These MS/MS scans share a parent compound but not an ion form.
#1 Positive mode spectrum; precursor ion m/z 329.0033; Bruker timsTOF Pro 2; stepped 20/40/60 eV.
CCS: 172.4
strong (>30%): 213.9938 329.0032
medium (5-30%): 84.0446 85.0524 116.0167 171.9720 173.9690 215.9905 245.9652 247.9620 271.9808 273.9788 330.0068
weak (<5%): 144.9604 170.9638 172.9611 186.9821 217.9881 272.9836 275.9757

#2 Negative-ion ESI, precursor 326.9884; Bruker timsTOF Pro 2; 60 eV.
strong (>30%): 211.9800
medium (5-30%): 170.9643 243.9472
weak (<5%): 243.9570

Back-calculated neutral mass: 327.9960 from 329.0033 as [M+H]+; 327.9957 from 326.9884 as [M-H]-.
FORMULA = C12H10Cl2N4OS
FRAGMENTS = from the [M+H]+ precursor, 271.9808 C10H8Cl2N3S+, 245.9652 C8H6Cl2N3S+, 213.9938 C8H6Cl2N3+, 116.0167 C4H6NOS+, 84.0446 C4H6NO+
SMILES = c1(Cl)cc(Cl)cc(-c2nc(SC3CCNC3=O)n[nH]2)c1
